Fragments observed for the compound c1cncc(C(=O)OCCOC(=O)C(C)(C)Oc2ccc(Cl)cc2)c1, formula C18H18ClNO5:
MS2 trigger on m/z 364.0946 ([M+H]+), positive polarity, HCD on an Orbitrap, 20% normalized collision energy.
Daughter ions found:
69.033 : 60 (C4H5O+) | 106.029 : 55 (C6H4NO+)
113.060 : 198 (C6H9O2+) | 114.068 : 193 (C6H10O2+)
124.039 : 76 (C6H6NO2+) | 150.055 : 999 (C8H8NO2+)
168.066 : 116 (C8H10NO3+) | 169.042 : 240 (C9H10ClO+)
236.092 : 94 (C12H14NO4+) | 237.100 : 79 (C12H15NO4+)
241.063 : 42 (C12H14ClO3+) | 364.094 : 107 (C18H19ClNO5+)
